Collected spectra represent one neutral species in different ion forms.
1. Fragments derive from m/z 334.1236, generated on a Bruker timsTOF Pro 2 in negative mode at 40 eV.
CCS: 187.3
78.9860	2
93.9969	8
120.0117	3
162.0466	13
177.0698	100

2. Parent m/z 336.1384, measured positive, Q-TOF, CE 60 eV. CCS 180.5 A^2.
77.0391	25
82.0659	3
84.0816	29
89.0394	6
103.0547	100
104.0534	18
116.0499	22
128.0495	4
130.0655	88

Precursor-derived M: 335.1309 from 334.1236 as [M-H]-, 335.1311 from 336.1384 as [M+H]+.
Formula	C16H21N3O3S
Fragments	from the [M-H]- precursor, 177.0698 C6H13N2O2S-, 162.0466 C5H10N2O2S-, 120.0117 C3H6NO2S-, 93.9969 CH4NO2S-
Smiles	c1cc(C#N)ccc1CCC(=O)N1CCC(NS(C)(=O)=O)CC1
